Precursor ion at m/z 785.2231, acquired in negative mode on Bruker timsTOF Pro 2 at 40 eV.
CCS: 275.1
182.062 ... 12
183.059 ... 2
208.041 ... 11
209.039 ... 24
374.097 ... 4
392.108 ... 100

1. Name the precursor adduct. [2M-H]-
2. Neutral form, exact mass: 393.1159
3. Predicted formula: C18H20FN3O4S
4. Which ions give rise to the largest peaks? 392.108 C18H19FN3O4S-; 209.039 C9H9N2O2S-; 208.041 C10H7FNO3-; 182.062 C9H9FNO2-
5. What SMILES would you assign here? CC(C)C(=O)Nc1nc(CC(=O)NC(Cc2ccc(F)cc2)C(=O)O)cs1
